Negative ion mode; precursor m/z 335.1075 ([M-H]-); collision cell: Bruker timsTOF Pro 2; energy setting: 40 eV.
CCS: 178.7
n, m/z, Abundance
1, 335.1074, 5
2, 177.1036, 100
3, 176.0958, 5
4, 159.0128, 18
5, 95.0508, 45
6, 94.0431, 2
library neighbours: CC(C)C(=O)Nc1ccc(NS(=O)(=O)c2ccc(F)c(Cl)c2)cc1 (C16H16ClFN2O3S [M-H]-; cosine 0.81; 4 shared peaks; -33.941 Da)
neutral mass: 336.1144
candidate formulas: C10H19F3N2O7 (+1.0 ppm), C16H20N2O4S (+1.2 ppm), C18H21ClO4 (+5.8 ppm); 76 CHNOPSFCl formulas within 10 ppm
formula: C16H20N2O4S
precursor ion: C16H19N2O4S-
smiles: Cc1cc(S(=O)(=O)Nc2cc(C(=O)N(C)C)ccc2C)c(C)o1
